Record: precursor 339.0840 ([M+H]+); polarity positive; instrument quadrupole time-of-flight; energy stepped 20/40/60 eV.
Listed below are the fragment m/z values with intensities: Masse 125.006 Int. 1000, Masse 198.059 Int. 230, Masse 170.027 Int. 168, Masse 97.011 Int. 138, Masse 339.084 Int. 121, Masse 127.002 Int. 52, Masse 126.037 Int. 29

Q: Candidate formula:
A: C15H18N2O3S2
Q: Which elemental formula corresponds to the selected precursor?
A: C15H19N2O3S2+
Q: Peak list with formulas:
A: 198.059 C9H12NO2S+, 170.027 C7H8NO2S+, 125.006 C6H5OS+, 97.011 C5H5S+
Q: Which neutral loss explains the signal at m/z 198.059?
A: C6H7NOS
Q: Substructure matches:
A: ester, amide, thiophene, thiazole
Q: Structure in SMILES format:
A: CCOC(=O)c1sc(C(C)NC(=O)c2cscc2C)nc1C
Q: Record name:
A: ethyl 4-methyl-2-{1-[(4-methylthiophen-3-yl)formamido]ethyl}-1,3-thiazole-5-carboxylate
